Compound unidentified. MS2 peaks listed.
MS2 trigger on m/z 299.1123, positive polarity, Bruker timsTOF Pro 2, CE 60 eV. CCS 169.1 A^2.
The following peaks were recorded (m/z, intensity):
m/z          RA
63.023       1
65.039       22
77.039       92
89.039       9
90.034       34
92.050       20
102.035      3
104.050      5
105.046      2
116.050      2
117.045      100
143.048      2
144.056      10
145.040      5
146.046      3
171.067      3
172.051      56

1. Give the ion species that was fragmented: [M+H]+
2. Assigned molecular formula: C13H13F3N4O
3. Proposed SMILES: CCC(NC(=O)c1ncn(-c2ccccc2)n1)C(F)(F)F
